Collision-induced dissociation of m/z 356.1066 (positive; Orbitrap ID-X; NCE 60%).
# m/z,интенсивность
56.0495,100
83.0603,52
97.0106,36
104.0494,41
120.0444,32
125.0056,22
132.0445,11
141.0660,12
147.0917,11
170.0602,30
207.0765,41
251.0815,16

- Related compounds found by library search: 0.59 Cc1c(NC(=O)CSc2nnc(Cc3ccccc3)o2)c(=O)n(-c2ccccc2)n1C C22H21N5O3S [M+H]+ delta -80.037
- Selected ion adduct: [M+H]+
- Neutral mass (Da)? 355.0991
- Elemental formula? C18H17N3O3S
- 2D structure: Cc1c(N2C(=O)CSC2c2ccco2)c(=O)n(-c2ccccc2)n1C
- Which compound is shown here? 3-(1,5-dimethyl-3-oxo-2-phenyl-2,3-dihydro-1H-pyrazol-4-yl)-2-(2-furyl)-1,3-thiazolidin-4-one
